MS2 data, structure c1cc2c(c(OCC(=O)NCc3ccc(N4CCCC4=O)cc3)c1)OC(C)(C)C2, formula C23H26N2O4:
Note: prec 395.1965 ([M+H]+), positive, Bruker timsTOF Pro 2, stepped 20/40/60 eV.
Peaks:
MAJOR (> 30 %)	174.092 [C11H12NO+]
MODERATE (5–30 %)	106.065 [C7H8N+]; 162.092 [C10H12NO+]
MINOR (≤ 5 %)	131.086 [C10H11+]
Ion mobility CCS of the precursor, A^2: 206.6
